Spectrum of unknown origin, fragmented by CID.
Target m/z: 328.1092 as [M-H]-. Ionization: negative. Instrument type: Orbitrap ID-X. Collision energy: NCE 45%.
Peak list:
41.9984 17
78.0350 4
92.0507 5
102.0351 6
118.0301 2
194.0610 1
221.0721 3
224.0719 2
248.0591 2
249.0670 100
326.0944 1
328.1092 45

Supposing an [M-H]- ion, M works out to 328.1092 + 1.0073 = 329.1165 Da.
Even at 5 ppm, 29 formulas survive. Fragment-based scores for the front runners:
C20H15N3O2 +0.2 ppm, 100%
C11H17FN7O2P -0.2 ppm, 100%
C12H17ClFN7O -0.7 ppm, 100%
C10H13F2N9O2 +1.4 ppm, 99%
C17H16FN3O3 -3.3 ppm, 100%
Fragment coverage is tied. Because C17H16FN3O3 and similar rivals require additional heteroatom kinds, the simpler C20H15N3O2 is chosen (+0.2 ppm; RDBE 15).
Top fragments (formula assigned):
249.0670 C15H9N2O2-, loss of C5H5N
102.0351 C7H4N-, loss of C13H10N2O2
92.0507 C6H6N-, loss of C14H8N2O2
78.0350 C5H4N-, loss of C15H10N2O2
41.9984 CNO-, loss of C19H14N2O; cyanate
Cleaved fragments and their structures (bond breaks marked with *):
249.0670 *C(=O)Nc1ccc(N2Cc3ccccc3C2=O)cc1
92.0507 *Nc1ccc(*)cc1
78.0350 *c1cccnc1
The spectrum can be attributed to N-[4-(1-oxo-1,3-dihydro-2H-isoindol-2-yl)phenyl]nicotinamide, C20H15N3O2, O=C(Nc1ccc(N2Cc3ccccc3C2=O)cc1)c1cccnc1.
